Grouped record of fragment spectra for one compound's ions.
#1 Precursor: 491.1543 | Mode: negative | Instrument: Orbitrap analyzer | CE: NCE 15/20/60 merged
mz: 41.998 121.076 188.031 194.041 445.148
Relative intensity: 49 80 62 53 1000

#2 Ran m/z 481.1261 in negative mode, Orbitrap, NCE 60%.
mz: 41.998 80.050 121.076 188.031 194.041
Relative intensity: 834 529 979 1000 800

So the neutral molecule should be 446.1561 from 491.1543 as [M+HCOO]-; 446.1567 from 481.1261 as [M+Cl]-.
1. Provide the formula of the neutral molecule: C22H21F3N4O3
2. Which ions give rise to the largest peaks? from the [M+Cl]- precursor, 80.050 C5H6N-; 41.998 CNO-
3. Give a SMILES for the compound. O=C(NCc1ccco1)c1cc(C2CCN(C(=O)c3cccc(C(F)(F)F)c3)CC2)[nH]n1
